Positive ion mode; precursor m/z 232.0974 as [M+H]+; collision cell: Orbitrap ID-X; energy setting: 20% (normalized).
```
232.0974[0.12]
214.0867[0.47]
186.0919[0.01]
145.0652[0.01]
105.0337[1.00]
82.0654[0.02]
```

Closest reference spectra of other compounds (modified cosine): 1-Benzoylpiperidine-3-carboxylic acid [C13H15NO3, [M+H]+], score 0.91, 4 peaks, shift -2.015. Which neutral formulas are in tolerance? C6H13N7OS (-0.5 ppm), C5H15ClFN5O2 (+1.3 ppm), C8H16F3NOS (-1.5 ppm), C10H14FNO4 (-2.4 ppm), C13H13NO3 (+2.5 ppm); 6 CHNOPSFCl formulas within 5 ppm. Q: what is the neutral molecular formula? C13H13NO3. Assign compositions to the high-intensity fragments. 214.0867 C13H12NO2+, 105.0337 C7H5O+. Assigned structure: O=C(c1ccccc1)N1CC2CC1(C(=O)O)C2.
